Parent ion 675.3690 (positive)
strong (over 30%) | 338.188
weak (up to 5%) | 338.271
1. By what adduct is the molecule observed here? [2M+H]+
2. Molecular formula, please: C17H24FN3O3
3. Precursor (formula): C34H49F2N6O6+
4. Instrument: Bruker timsTOF Pro 2
5. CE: 20 eV
6. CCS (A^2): 258.9
